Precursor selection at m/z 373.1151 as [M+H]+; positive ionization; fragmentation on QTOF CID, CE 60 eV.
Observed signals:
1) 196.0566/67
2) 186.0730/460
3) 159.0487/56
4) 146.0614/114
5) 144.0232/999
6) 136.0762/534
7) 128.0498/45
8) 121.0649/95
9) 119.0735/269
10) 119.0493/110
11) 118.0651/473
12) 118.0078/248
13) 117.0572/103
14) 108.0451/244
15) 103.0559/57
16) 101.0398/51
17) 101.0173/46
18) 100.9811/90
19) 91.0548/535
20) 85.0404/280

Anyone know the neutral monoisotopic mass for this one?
372.1068
Possible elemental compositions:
C15H18F2N4O3S (+2.8 ppm), C15H26Cl2O6 (-7.6 ppm), C16H21ClF4O3 (-10.0 ppm); 131 CHNOPSFCl formulas within 10 ppm
Molecular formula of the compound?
C15H18F2N4O3S
Main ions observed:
196.0566 C10H8F2NO+, 186.0730 C9H10F2NO+, 136.0762 C8H10NO+, 128.0498 C9H6N+, 118.0651 C8H8N+, 118.0078 C2H4N3OS+, 100.9811 C2HN2OS+
Elucidated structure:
CCCn1c(O)nnc1SC(C)C(=O)Nc1ccc(OC(F)F)cc1
